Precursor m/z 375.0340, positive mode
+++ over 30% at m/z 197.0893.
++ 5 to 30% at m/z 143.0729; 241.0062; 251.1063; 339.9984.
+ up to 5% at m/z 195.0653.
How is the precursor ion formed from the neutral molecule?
[M+NH4]+
Candidate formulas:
C11H14ClFNO5PS (-0.3 ppm), C12H14Cl2FNO4S (-0.8 ppm), C12H12N3O4PS2 (-1.4 ppm), C12H6F6NO3P (+3.4 ppm), C16H6Cl2FN5 (+4.9 ppm); 71 CHNOPSFCl formulas within 5 ppm
Predicted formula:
C12H14Cl2FNO4S
Exercise: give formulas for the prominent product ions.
339.9984 C12H13Cl2FNO3S+
Which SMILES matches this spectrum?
CS(=O)(=O)c1ccc(C(O)C(CF)NC(=O)C(Cl)Cl)cc1
Name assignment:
Florfenicol
Which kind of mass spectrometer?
Orbitrap ID-X
CE:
NCE 15%
